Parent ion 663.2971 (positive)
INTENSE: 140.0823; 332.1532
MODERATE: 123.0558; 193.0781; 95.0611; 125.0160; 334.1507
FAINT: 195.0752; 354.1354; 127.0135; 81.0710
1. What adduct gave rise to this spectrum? [2M+H]+
2. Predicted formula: C18H22ClN3O
3. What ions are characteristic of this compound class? 125.0160 = chlorobenzyl
4. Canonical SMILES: Cc1cc(CC(=O)NC2(c3ccc(Cl)cc3)CCCCC2)n[nH]1
5. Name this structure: N-[1-(4-chlorophenyl)cyclohexyl]-2-(5-methyl-1H-pyrazol-3-yl)acetamide
6. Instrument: Bruker timsTOF Pro 2
7. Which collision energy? 20/40/60 eV combined
8. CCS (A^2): 247.8
